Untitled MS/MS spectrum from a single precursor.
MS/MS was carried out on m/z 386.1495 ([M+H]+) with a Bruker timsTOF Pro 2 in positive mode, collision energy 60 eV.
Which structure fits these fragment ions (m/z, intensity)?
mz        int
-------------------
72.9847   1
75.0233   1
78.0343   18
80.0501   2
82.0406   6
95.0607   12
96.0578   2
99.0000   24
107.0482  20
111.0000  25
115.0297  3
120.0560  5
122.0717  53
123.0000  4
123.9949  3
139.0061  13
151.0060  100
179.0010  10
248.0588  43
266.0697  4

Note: [M+H]+ assumed; M = 386.1495 - 1.0073 = 385.1422 Da.
110 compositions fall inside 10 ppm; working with C18H20ClN7O (+1.1 ppm; RDBE 12).
Main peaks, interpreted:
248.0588 C12H11ClN3O+, loss of C6H10N4
122.0717 C6H8N3+, loss of C12H13ClN4O
120.0560 C6H6N3+, loss of C12H15ClN4O
111.0000 C6H4Cl+, loss of C12H17N7O
95.0607 C5H7N2+, loss of C13H14ClN5O
82.0406 C3H4N3+, loss of C15H17ClN4O
78.0343 C5H4N+, loss of C13H17ClN6O
Fragmentation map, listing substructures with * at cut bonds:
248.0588 *C(=O)c1nc(CCC)n(-c2ccccc2Cl)n1
122.0717 *C1(c2nnc[nH]2)CCC1
120.0560 *C1(c2nnc[nH]2)CCC1
111.0000 *c1ccccc1Cl
Confirmed: CCCc1nc(C(=O)NC2(c3nnc[nH]3)CCC2)nn1-c1ccccc1Cl (C18H20ClN7O).
